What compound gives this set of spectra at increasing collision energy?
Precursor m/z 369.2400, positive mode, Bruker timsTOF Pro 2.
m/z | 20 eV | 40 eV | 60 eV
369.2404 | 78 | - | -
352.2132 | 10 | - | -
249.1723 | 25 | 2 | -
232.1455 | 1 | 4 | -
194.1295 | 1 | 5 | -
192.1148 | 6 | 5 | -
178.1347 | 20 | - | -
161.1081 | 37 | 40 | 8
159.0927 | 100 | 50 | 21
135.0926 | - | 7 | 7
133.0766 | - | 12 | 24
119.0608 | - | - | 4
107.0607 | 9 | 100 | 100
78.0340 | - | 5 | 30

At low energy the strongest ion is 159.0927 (C10H11N2+), but at high energy 107.0607 (C6H7N2+) outgrows it.
The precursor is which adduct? [M+H]+. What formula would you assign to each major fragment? 249.1723 C13H21N4O+, 178.1347 C10H16N3+, 161.1081 C10H13N2+, 159.0927 C10H11N2+, 133.0766 C8H9N2+, 107.0607 C6H7N2+, 78.0340 C5H4N+. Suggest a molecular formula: C20H28N6O. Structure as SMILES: CCn1cc(C2NC(=O)CCC2NC2CCN(c3ccccn3)CC2)cn1.
